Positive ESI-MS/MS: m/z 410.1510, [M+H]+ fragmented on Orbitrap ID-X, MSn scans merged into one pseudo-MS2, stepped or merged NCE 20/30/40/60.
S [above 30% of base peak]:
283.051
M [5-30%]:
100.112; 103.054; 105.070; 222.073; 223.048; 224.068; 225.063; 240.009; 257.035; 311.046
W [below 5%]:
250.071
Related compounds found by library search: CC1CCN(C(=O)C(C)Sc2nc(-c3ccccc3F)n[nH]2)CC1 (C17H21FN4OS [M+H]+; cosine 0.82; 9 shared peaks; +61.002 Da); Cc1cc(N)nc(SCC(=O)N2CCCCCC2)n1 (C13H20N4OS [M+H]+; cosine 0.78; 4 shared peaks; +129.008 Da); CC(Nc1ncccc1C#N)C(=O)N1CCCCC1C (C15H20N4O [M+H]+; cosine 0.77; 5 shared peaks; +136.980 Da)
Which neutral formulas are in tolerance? C16H28ClN3O5S (-0.2 ppm), C14H21F6N3O4 (+0.2 ppm), C20H22F3N3OS (+0.4 ppm), C17H23F4N3O2S (-2.4 ppm), C13H19F4N9S (+4.2 ppm); 78 CHNOPSFCl formulas within 5 ppm
Write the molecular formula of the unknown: C20H22F3N3OS
Please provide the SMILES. CC1CCCN(C(=O)C(C)Sc2nc(-c3ccccc3)cc(C(F)(F)F)n2)C1
